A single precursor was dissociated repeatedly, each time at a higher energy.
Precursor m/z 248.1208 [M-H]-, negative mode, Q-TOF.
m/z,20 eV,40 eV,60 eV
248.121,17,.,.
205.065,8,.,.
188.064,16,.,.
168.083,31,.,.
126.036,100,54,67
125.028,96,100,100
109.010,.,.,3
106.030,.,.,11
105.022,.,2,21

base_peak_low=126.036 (C6H5FNO-); base_peak_high=125.028 (C6H4FNO-)
1. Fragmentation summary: 188.064 C10H7FN3-; 168.083 C9H11FNO-; 126.036 C6H5FNO-; 125.028 C6H4FNO-; 106.030 C6H4NO-; 105.022 C6H3NO-
2. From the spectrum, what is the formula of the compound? C13H16FN3O
3. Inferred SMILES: CCCOc1cc(F)ccc1NCc1ncc[nH]1
4. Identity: 4-fluoro-N-[(1H-imidazol-2-yl)methyl]-2-propoxyaniline
